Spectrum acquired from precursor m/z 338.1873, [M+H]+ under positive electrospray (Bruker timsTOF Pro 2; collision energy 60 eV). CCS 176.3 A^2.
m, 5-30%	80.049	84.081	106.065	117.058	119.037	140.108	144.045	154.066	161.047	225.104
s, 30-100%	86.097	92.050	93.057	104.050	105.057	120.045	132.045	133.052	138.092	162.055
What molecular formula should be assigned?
C20H23N3O2
What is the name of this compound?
2-(piperidine-1-carbonyl)-4-[(pyridin-2-yl)methyl]-3,4-dihydro-2H-1,4-benzoxazine
Assigned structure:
O=C(C1CN(Cc2ccccn2)c2ccccc2O1)N1CCCCC1
